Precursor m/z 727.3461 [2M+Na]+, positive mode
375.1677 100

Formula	C21H24N2O3
Instrument	Bruker timsTOF Pro 2
Collision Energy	60 eV
Ccs	266.6
